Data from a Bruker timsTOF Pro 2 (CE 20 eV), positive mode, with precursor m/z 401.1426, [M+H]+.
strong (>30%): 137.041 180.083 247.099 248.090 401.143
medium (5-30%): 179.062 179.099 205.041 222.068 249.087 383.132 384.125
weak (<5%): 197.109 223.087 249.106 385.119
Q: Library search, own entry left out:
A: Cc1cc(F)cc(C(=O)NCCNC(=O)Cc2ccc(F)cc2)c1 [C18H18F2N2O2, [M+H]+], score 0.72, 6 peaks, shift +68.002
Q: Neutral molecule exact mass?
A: 400.1347
Q: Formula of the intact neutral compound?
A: C20H18F2N4O3
Q: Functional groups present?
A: amide, benzene ring, pyrazole, aryl fluoride
Q: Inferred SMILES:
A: Cc1ccc(C(=O)NCCNC(=O)c2nn(-c3ccc(F)cc3)cc2O)cc1F
Q: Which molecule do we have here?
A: 3-fluoro-N-(2-{[1-(4-fluorophenyl)-4-hydroxy-1H-pyrazol-3-yl]formamido}ethyl)-4-methylbenzamide
